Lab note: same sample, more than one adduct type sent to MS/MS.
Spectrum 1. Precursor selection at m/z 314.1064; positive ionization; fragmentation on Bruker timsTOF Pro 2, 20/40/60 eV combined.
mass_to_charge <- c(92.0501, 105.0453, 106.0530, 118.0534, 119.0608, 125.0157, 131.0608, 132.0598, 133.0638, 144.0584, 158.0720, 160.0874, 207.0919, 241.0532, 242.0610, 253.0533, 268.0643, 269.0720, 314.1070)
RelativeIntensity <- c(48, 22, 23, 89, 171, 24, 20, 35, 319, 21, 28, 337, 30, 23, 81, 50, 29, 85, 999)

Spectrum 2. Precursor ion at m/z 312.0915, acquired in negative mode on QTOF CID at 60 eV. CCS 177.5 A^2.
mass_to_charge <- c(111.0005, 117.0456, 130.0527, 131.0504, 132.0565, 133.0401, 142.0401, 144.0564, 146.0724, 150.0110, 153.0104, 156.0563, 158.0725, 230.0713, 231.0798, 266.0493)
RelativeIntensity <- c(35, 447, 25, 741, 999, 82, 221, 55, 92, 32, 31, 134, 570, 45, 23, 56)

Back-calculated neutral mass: 313.0991 from 314.1064 as [M+H]+, 313.0988 from 312.0915 as [M-H]-.
Q: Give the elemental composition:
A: C17H16ClN3O
Q: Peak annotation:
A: from the [M+H]+ precursor, 253.0533 C15H10ClN2+, 160.0874 C9H10N3+, 133.0638 C9H9O+, 119.0608 C7H7N2+, 118.0534 C7H6N2+
Q: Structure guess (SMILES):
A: Clc1ccc(C2CN(c3nc4ccccc4[nH]3)CCO2)cc1
